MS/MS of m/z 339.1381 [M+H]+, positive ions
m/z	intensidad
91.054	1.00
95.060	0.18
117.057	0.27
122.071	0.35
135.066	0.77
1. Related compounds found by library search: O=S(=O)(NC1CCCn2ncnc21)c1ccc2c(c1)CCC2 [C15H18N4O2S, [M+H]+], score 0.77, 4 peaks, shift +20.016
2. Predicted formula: C17H18N6S
3. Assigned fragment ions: 95.060 C5H7N2+, 91.054 C7H7+
4. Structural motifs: benzene ring; pyrazole
5. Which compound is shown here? 3-benzyl-6-(1-methyl-3-propyl-1H-pyrazol-5-yl)[1,2,4]triazolo[3,4-b][1,3,4]thiadiazole
6. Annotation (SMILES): CCCc1cc(-c2nn3c(Cc4ccccc4)nnc3s2)n(C)n1
7. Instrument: Orbitrap ID-X
8. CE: NCE 60%
